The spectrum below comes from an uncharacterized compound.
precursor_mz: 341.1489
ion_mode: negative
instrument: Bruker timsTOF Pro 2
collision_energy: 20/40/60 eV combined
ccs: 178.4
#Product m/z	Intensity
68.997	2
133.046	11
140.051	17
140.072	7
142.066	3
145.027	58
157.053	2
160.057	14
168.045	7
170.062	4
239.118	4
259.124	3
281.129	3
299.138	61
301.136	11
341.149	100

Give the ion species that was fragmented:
[M-H]-
Molecular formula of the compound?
C17H21F3N2O2
Please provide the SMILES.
CC(=O)NC(C(=O)NC1CC1c1ccccc1C(F)(F)F)C(C)C
